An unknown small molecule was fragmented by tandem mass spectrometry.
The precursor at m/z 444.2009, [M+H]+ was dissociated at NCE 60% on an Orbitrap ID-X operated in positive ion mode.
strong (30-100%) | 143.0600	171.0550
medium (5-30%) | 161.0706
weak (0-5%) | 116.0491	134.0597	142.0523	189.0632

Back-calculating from [M+H]+, 444.2009 - 1.0073 yields a neutral mass of 443.1936 Da.
Formula: C23H24F3N5O, +0.7 ppm, RDBE 13 (one of 73 candidates at 5 ppm).
Annotated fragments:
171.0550 C10H7N2O+, loss of C13H18F3N3
143.0600 C9H7N2+, loss of C14H18F3N3O
116.0491 C8H6N+, loss of C15H19F3N4O
Each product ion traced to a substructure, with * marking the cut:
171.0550 *C(=O)c1cccc(-n2cccn2)c1
143.0600 *c1cccc(-n2cccn2)c1
The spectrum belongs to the C23H24F3N5O compound CN(CC1CCN(C(=O)c2cccc(-n3cccn3)c2)CC1)c1cc(C(F)(F)F)ccn1.
